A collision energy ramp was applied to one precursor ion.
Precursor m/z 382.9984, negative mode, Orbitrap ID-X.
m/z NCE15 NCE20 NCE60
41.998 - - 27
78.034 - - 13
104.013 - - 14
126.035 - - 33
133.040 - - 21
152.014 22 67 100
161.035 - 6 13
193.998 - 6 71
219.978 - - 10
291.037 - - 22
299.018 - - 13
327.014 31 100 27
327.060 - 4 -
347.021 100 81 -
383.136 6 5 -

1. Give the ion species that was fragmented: [M+Cl]-
2. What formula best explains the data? C14H9ClF4N2O2
3. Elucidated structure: O=C(Nc1ccc(Cl)c(C(F)(F)F)c1)Nc1ccc(O)cc1F
